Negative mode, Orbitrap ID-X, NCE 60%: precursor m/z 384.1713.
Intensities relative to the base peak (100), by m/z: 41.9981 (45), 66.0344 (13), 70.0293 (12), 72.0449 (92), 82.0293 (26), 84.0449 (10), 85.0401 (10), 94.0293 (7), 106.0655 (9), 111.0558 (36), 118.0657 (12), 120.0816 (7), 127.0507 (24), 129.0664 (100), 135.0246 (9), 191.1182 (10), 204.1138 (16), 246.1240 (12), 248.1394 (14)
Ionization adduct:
[M-H]-
Best-fit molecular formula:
C21H24FN3O3
Structure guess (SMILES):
C(=O)(Cc1ccccc1F)N1CC(O)CC1C(=O)NCc1ccncc1CC
